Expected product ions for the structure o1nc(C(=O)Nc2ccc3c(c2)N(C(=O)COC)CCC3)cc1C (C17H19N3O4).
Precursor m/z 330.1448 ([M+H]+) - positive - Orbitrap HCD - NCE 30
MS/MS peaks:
45.0333; 4 C2H5O+,
128.0337; 11,
187.0863; 6 C11H11N2O+,
188.0946; 3 C11H12N2O+,
200.0815; 8 C11H10N3O+,
210.1022; 9 C13H12N3+,
215.0812; 21 C12H11N2O2+,
224.0815; 3 C13H10N3O+,
224.1180; 9,
227.1054; 6,
228.1129; 100 C13H14N3O+,
240.1129; 7 C14H14N3O+,
242.0923; 14 C13H12N3O2+,
242.1284; 9 C14H16N3O+,
252.1129; 23 C15H14N3O+,
256.1080; 9 C14H14N3O2+,
270.1235; 100 C15H16N3O2+,
280.1082; 4 C16H14N3O2+,
298.1186; 8 C16H16N3O3+,
330.1451; 4 C17H20N3O4+
